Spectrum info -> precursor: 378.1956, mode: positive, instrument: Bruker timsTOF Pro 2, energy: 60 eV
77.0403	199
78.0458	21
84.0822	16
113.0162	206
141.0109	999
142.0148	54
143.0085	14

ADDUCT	[M+H]+
FORMULA	C20H28ClN3O2
PRECURSOR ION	C20H29ClN3O2+
FRAGMENTS	141.0109 C7H6ClO+; 113.0162 C6H6Cl+; 77.0403 C6H5+
RDBE	8
GROUPS	tertiary amine, urea, benzene ring, piperidine, aryl chloride
NAME	1-(1-{[5-chloro-2-(cyclopentyloxy)phenyl]methyl}piperidin-4-yl)imidazolidin-2-one
SMILES	C1CC(N2CCNC2=O)CCN1Cc1cc(Cl)ccc1OC1CCCC1
